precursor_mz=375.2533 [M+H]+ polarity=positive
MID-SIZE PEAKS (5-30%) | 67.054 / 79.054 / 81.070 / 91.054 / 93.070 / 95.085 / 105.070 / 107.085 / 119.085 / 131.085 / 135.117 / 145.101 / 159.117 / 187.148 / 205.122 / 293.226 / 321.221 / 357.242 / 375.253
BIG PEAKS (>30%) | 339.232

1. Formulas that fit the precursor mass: C23H34O4 (+0.8 ppm), C21H36F2OS (+1.4 ppm), C14H28F2N10 (-1.7 ppm); 15 CHNOPSFCl formulas within 5 ppm
2. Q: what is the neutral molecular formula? C23H34O4
3. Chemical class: Steroid lactones
4. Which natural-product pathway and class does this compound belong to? Terpenoids / Steroids / Cardenolides
5. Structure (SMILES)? CC12CCC(O)CC1CCC1C2CCC2(C)C(C3=CC(=O)OC3)CCC12O
6. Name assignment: Uzarigenin
7. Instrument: Orbitrap ID-X, MSn scans merged into one pseudo-MS2
8. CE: stepped or merged NCE 15/20/40/60
